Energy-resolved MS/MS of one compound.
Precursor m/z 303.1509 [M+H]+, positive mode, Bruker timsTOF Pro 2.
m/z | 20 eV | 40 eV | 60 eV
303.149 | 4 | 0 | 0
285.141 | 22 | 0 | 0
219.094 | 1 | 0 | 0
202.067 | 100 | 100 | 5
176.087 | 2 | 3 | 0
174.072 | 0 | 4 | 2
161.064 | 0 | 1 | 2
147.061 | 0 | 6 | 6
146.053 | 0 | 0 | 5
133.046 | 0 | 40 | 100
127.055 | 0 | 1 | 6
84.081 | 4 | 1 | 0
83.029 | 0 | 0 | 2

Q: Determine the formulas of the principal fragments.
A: 285.141 C17H18FN2O+, 202.067 C12H9FNO+
Q: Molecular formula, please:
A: C17H19FN2O2
Q: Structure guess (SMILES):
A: n1(C)c(C(=O)NCC2(CO)CC2)ccc1-c1ccc(F)cc1
